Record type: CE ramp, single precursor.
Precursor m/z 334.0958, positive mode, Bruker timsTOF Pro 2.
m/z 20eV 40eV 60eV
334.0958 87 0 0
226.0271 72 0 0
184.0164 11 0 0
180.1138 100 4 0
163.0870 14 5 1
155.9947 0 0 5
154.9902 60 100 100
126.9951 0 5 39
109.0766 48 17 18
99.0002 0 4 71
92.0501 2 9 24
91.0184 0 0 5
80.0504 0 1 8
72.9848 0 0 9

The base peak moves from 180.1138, C9H14N3O+, at the lowest energy to 154.9902, C7H4ClO2+, at the highest.
Question: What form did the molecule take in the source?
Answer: [M+H]+
Question: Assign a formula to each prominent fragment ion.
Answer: 226.0271 C10H9ClNO3+; 184.0164 C8H7ClNO2+; 180.1138 C9H14N3O+; 163.0870 C9H11N2O+; 154.9902 C7H4ClO2+; 126.9951 C6H4ClO+; 109.0766 C6H9N2+; 99.0002 C5H4Cl+
Question: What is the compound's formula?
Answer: C16H16ClN3O3
Question: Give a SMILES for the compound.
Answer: O=C(CCNC(=O)c1ccc(O)c(Cl)c1)NCc1cccnc1
